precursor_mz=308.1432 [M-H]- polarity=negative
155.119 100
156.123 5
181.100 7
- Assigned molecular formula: C15H23N3O2S
- Fragment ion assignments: 181.100 C9H13N2O2-, 155.119 C8H15N2O-
- Candidate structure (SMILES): Cc1ccc(CNC(=O)NCC(=O)NC2CCCCC2)s1
- Which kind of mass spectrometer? Bruker timsTOF Pro 2
- Collision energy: 20 eV
- Collision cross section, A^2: 177.3
